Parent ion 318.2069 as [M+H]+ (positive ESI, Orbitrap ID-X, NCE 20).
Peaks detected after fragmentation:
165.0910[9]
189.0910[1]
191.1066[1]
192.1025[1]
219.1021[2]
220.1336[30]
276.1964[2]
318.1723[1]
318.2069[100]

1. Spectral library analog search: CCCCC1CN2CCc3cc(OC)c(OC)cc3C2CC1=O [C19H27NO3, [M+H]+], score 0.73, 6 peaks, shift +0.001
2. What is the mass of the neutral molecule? 317.1991
3. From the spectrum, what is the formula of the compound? C19H27NO3
4. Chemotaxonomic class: Tetrahydroisoquinolines
5. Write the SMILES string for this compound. COc1cc2c(cc1OC)C1CC(=O)C(CC(C)C)CN1CC2
